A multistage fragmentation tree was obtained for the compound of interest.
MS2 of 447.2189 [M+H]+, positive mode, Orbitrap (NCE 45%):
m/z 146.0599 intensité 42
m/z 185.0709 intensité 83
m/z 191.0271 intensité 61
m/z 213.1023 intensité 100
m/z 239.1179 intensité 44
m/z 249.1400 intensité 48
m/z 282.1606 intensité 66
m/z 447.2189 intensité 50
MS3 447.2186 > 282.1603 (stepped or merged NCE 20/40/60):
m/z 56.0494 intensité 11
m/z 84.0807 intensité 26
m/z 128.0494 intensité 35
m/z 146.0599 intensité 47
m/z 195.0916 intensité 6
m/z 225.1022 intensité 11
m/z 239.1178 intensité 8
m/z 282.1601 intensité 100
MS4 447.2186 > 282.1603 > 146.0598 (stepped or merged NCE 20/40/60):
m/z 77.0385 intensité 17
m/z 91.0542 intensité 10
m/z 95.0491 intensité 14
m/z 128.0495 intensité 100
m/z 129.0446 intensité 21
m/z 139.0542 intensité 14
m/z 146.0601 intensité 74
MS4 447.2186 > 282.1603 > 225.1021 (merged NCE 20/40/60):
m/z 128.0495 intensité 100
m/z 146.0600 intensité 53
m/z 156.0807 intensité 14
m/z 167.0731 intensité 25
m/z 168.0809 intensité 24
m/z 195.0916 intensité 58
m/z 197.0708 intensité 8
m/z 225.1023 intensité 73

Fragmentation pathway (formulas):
C26H28FN4O2+ -(C9H8FNO)-> C17H20N3O+ -(C8H12N2)-> C9H8NO+
C26H28FN4O2+ -(C9H8FNO)-> C17H20N3O+ -(C3H7N)-> C14H13N2O+
formula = C26H27FN4O2
smiles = O=C(c1nccc2ccccc12)N1CCCN(C2CCN(Cc3ccc(F)cc3)C2=O)CC1
name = 1-[(4-FLUOROPHENYL)METHYL]-3-[4-(ISOQUINOLINE-1-CARBONYL)-1,4-DIAZEPAN-1-YL]PYRROLIDIN-2-ONE
